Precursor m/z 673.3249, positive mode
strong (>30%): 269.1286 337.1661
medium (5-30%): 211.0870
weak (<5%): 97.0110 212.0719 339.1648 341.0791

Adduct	[2M+H]+
Neutral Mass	336.1586
Formula	C19H20N4O2
Smiles	Cc1cccc(-c2ccc(C(=O)NC(C)Cn3ccnc3)c(=O)[nH]2)c1
Instrument	Bruker timsTOF Pro 2
Collision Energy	stepped 20/40/60 eV
Ccs	247.0
